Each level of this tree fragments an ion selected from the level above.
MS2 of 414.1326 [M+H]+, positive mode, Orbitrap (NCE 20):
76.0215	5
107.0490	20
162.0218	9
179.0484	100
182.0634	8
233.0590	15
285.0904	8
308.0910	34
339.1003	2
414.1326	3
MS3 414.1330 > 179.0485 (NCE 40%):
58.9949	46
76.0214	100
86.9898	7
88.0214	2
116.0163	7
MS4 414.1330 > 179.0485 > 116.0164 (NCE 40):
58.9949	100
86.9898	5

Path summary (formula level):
C17H24N3O7S+ -(C12H13NO4)-> C5H11N2O3S+ -(CH5NO2)-> C4H6NOS+
So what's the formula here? C17H23N3O7S. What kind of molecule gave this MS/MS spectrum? Carboxylic acids and derivatives. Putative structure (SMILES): NC(CCC(=O)NC(CSCc1ccc(O)cc1)C(=O)NCC(=O)O)C(=O)O. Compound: S-(4-Hydroxybenzyl)glutathione.
